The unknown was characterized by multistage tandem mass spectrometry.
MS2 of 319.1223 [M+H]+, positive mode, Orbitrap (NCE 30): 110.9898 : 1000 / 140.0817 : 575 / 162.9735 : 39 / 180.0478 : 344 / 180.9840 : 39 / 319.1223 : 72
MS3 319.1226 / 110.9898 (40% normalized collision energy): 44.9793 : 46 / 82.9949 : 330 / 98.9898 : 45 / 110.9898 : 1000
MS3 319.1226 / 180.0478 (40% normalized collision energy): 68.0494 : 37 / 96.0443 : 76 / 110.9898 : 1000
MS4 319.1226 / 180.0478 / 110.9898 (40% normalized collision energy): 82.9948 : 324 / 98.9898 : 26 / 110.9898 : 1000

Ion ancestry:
C15H19N4O2S+, minus C10H16N4O gives C5H3OS+
C15H19N4O2S+, minus C6H9N3O gives C9H10NOS+, minus C4H7N gives C5H3OS+
{"formula": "C15H18N4O2S", "smiles": "CN(C)c1cncc(OC2CCN(C(=O)c3cccs3)C2)n1"}
